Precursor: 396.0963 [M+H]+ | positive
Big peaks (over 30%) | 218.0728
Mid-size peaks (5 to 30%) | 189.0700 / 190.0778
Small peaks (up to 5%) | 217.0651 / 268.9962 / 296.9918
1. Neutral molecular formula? C22H22BrNO
2. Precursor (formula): C22H23BrNO+
3. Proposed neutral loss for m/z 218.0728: C6H13BrN
4. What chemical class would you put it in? Indanones
5. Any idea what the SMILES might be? O=C1C(=Cc2ccccc2)C(NC2CCCCC2)c2cc(Br)ccc21
6. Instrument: Orbitrap ID-X
7. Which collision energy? 60% (normalized)
